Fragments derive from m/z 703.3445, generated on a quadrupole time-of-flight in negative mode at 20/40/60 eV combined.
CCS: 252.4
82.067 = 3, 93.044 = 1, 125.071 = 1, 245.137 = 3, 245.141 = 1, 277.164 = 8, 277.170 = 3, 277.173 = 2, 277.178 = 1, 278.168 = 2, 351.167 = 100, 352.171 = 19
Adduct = [2M-H]-
Neutral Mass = 352.1747
Formula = C16H24N4O5
Fragments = 351.167 C16H23N4O5-
Smiles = O1CCC(C(=O)O)(N2CCN(C(=O)c3ccn(CCOC)n3)CC2)C1
